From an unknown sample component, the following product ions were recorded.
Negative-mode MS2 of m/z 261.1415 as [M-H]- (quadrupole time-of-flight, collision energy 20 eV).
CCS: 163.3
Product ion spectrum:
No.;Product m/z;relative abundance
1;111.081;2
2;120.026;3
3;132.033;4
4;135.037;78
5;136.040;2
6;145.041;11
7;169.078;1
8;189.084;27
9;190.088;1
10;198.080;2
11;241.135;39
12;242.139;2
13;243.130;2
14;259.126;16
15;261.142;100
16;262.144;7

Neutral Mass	262.1481
Precursor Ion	C15H18FN2O-
Fragments	241.135 C15H17N2O-, 189.084 C11H10FN2-, 135.037 C7H4FN2-, 120.026 C7H3FN-
Neutral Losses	FH (hydrogen fluoride) to 241.135
Formula	C15H19FN2O
Rdbe	7
Groups	alcohol; aniline nitrogen; nitrile; benzene ring; aryl fluoride
Smiles	C(O)(C(C)C)C1(CNc2ccc(C#N)cc2F)CC1
